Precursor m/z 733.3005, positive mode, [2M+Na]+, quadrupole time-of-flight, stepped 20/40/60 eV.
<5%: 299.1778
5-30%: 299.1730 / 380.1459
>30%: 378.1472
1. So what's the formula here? C16H25N3O4S
2. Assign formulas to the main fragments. 299.1730 C16H24N2NaO2+
3. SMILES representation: CCOCc1ccccc1CNC(=O)C1CCN(S(N)(=O)=O)CC1
